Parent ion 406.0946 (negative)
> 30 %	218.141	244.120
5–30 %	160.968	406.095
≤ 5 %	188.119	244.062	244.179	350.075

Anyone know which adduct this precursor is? [M-H]-
Which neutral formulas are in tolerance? C12H24ClF2N5O2S2 (-2.3 ppm), C17H19Cl2N7O (-2.3 ppm), C10H18ClF4N9S (-2.9 ppm), C19H21NO7S (-4.9 ppm); 88 CHNOPSFCl formulas within 5 ppm
Based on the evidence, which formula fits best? C17H19Cl2N7O
What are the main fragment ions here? 244.120 C12H14N5O-; 218.141 C11H16N5-; 160.968 C5H3Cl2N2-
Detected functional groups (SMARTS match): urea, pyridine, pyrazole, aryl chloride
Assigned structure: Cc1nn(C)c2nc(NNC(=O)Nc3cc(Cl)nc(Cl)c3)cc(C(C)C)c12
Which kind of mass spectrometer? Orbitrap ID-X
Which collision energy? NCE 20%
